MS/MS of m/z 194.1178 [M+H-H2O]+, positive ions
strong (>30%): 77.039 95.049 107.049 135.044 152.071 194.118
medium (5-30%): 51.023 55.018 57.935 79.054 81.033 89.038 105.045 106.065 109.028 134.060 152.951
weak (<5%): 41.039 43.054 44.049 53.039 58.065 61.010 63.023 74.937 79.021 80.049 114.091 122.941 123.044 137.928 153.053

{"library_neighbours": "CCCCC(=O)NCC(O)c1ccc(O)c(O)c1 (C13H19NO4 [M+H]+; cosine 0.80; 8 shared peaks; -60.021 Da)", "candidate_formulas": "C11H17NO3 (+1.2 ppm), C9H19F2NS (+2.2 ppm), C8H18FNO4 (-4.3 ppm)", "formula": "C11H17NO3", "fragments": "152.071 C8H10NO2+; 135.044 C8H7O2+; 107.049 C7H7O+", "neutral_losses": "C3H6 (propene) to 152.071", "smiles": "CC(C)NCC(O)c1ccc(O)c(O)c1", "name": "Isoproterenol", "instrument": "Orbitrap ID-X, MSn scans merged into one pseudo-MS2", "collision_energy": "merged NCE 20/30/40/60"}
